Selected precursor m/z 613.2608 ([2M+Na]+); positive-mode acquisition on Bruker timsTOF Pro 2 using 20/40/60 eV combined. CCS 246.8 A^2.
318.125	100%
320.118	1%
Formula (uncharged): C14H21N3O2S
